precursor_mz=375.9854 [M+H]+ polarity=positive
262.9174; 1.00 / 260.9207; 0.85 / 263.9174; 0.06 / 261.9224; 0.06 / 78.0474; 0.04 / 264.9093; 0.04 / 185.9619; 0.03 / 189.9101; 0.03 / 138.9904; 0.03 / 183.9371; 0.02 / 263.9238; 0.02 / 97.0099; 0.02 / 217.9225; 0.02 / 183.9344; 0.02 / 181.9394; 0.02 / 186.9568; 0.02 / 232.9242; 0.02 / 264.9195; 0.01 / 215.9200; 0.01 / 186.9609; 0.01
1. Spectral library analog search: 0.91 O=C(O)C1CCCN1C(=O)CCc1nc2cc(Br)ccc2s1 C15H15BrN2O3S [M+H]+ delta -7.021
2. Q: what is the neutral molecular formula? C13H14BrNO5S
3. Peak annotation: 260.9207 C8H6BrO3S+
4. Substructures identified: carboxylic acid, amide, sulfone, benzene ring, pyrrolidine, aryl bromide
5. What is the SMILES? CS(=O)(=O)c1cc(C(=O)N2CCCC2C(=O)O)ccc1Br
6. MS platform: Bruker timsTOF Pro 2
7. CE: 40 eV
8. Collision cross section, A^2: 175.7
